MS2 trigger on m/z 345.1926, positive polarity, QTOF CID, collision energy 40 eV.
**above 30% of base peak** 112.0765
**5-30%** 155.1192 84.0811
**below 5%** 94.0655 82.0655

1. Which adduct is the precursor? [M+H]+
2. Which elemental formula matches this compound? C18H24N4O3
3. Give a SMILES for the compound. COc1cc(-c2noc(CN3CC4OCCN(C)C4C3)n2)ccc1C
